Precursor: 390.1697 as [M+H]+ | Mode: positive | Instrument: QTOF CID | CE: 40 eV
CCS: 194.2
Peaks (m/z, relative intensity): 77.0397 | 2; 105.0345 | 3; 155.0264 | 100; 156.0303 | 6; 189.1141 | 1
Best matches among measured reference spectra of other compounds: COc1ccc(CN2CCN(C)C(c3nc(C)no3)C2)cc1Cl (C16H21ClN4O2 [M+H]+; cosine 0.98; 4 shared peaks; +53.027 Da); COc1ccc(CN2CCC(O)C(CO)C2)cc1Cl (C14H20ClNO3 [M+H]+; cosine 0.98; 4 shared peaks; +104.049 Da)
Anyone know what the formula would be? C19H24ClN5O2
Major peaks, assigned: 155.0264 C8H8ClO+; 105.0345 C7H5O+
Elucidated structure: COc1ccc(CNC2CCN(c3nc(C(N)=O)nc(C)c3C)C2)cc1Cl
